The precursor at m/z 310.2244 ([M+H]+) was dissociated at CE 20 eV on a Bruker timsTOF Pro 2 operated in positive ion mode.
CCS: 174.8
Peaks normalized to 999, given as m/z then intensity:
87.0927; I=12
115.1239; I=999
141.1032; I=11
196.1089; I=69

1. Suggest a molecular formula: C15H27N5O2
2. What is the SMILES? COCCn1nc(C)c(NC(=O)N2CCCN(C)CC2)c1C
